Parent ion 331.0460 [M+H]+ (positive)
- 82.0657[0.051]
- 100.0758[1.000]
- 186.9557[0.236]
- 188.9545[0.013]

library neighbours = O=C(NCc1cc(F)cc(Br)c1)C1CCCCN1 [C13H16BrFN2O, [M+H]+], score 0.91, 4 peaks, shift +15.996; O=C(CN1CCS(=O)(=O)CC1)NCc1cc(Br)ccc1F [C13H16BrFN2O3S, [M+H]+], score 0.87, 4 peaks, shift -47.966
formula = C13H16BrFN2O2
smiles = CC1OCCNC1C(=O)NCc1ccc(F)cc1Br
instrument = Bruker timsTOF Pro 2
collision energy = 40 eV
ccs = 167.9
